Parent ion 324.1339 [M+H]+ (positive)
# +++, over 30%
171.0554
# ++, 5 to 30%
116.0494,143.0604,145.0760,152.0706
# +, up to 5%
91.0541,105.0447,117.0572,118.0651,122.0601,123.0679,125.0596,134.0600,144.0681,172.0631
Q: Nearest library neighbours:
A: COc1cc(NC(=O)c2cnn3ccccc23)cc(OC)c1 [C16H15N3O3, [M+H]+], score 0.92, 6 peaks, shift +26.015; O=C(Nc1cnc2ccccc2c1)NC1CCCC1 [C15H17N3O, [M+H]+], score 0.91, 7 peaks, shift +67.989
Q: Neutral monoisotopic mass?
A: 323.1270
Q: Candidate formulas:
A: C15H21ClF3NO (+0.8 ppm), C18H17N3O3 (-1.1 ppm), C12H18N7O2P (+2.1 ppm), C11H22F4NO3P (-2.2 ppm); 21 CHNOPSFCl formulas within 5 ppm
Q: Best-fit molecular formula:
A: C18H17N3O3
Q: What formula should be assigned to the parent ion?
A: C18H18N3O3+
Q: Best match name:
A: N-(3,4-DIMETHOXYPHENYL)-1-(PYRIDIN-3-YL)-1H-PYRROLE-2-CARBOXAMIDE
Q: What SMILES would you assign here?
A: COc1ccc(NC(=O)c2cccn2-c2cccnc2)cc1OC
Q: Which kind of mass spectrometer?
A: Orbitrap ID-X
Q: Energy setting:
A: 60% (normalized)
